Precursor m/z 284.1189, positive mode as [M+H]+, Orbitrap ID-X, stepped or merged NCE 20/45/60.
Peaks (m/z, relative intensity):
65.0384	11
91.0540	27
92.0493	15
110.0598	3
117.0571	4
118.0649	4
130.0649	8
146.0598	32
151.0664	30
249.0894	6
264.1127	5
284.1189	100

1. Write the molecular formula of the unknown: C16H14FN3O
2. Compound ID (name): afloqualone
3. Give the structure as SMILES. Cc1ccccc1-n1c(CF)nc2ccc(N)cc2c1=O
